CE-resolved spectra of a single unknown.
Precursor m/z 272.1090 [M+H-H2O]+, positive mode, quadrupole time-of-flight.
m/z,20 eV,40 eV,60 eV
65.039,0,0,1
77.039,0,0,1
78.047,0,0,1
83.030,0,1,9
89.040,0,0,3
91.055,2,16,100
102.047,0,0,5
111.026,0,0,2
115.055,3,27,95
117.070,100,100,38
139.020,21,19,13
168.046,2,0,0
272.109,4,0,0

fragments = 139.020 C7H4FO2+, 115.055 C9H7+
formula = C16H16FNO3
smiles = O=C(NCCc1ccc(CO)cc1)c1c(O)cccc1F
